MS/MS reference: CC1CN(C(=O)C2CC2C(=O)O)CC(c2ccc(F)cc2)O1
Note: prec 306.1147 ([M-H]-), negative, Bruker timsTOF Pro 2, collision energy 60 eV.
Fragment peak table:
137.041 292 C8H6FO-
135.025 211 C8H4FO-
134.040 58 C8H5FN-
124.077 65
119.030 266 C8H4F-
103.019 48 C7H3O-
95.031 107 C6H4F-
85.030 999 C4H5O2-
CCS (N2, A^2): 180.0
